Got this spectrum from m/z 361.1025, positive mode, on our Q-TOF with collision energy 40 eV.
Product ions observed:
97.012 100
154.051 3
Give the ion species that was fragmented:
[M+H]+
Precursor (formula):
C18H18FN2O3S+
Interpreted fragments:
154.051 C7H8NO3+
Which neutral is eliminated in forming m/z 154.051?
C11H10FNS
Composition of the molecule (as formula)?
C18H17FN2O3S
functional_groups:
amide; imide; benzene ring; thiophene; aryl fluoride
Which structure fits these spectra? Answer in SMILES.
O=C1CCC(=O)N1CCC(=O)N(Cc1cccs1)c1ccc(F)cc1
Can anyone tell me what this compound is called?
3-(2,5-dioxopyrrolidin-1-yl)-N-(4-fluorophenyl)-N-[(thiophen-2-yl)methyl]propanamide
